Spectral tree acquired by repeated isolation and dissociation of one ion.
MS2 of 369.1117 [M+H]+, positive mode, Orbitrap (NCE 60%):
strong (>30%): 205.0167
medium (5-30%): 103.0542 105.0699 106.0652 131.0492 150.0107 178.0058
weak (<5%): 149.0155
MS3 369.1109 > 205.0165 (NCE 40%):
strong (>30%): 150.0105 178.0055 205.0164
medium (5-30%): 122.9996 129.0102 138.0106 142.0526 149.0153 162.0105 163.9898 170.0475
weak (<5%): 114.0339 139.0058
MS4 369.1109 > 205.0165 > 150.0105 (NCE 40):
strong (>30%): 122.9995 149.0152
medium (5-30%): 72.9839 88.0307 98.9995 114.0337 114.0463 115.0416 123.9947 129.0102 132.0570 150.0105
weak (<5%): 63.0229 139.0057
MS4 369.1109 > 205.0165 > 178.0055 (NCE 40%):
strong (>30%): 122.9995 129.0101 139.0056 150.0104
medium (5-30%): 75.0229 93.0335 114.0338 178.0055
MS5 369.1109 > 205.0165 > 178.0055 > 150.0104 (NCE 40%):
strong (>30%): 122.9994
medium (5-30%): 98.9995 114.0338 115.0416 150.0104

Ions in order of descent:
C19H18ClN4O2+ -(C9H12N2O)-> C10H6ClN2O+ -(C2HNO)-> C8H5ClN+
C19H18ClN4O2+ -(C9H12N2O)-> C10H6ClN2O+ -(CHN)-> C9H5ClNO+ -(CO)-> C8H5ClN+
formula	C19H17ClN4O2
smiles	NC(=O)CC(NC(=O)c1cn[nH]c1-c1ccccc1Cl)c1ccccc1
